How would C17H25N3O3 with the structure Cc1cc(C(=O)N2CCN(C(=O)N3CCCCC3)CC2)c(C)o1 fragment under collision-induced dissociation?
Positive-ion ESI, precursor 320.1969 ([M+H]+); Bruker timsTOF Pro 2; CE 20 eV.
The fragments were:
abundant [>30%] | 112.076 [C6H10NO+] 123.044 [C7H7O2+] 320.197 [C17H26N3O3+]
less abundant [5-30%] | 224.140 [C11H18N3O2+]
low abundance [<5%] | 235.108 [C12H15N2O3+]
